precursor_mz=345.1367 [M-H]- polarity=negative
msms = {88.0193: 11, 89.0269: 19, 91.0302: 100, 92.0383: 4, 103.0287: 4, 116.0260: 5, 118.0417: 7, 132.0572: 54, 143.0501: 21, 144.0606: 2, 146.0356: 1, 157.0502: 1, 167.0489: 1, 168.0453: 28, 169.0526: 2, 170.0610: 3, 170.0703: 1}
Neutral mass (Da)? 346.1430. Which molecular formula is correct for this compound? C20H18N4O2. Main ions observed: 168.0453 C11H6NO-; 143.0501 C10H7O-; 132.0572 C7H6N3-; 118.0417 C6H4N3-; 116.0260 C6H2N3-; 103.0287 C6H3N2-. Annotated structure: COc1ccc2ccccc2c1CNC(=O)c1ccc2nnc(C)n2c1. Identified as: N-[(2-methoxynaphthalen-1-yl)methyl]-3-methyl-[1,2,4]triazolo[4,3-a]pyridine-6-carboxamide. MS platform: Bruker timsTOF Pro 2. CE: 60 eV. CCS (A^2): 188.2.
